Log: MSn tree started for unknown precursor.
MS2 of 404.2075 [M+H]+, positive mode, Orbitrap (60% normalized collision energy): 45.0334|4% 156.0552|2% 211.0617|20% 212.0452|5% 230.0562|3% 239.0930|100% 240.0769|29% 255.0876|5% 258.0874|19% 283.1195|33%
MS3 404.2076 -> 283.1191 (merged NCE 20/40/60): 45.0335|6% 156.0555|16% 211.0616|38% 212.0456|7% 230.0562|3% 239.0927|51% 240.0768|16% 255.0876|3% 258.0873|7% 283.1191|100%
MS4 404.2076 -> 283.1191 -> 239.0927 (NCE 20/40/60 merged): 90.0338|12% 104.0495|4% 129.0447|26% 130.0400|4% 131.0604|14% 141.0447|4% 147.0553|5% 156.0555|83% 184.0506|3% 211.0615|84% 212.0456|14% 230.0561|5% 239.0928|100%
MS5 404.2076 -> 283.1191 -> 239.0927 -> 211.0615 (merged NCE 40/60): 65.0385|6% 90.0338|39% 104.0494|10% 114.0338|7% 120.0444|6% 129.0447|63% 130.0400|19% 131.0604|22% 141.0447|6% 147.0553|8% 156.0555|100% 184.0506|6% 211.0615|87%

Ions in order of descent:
C23H26N5O2+ -(C8H11N)-> C15H15N4O2+ -(C2H4O)-> C13H11N4O+ -(C2H4)-> C11H7N4O+
Formula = C23H25N5O2
Smiles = CCN(CCNC(=O)c1cc2c(=O)n(CC)c3ccccc3n2n1)c1ccccc1
Name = 5-ETHYL-N-{2-[ETHYL(PHENYL)AMINO]ETHYL}-4-OXO-4H,5H-PYRAZOLO[1,5-A]QUINOXALINE-2-CARBOXAMIDE
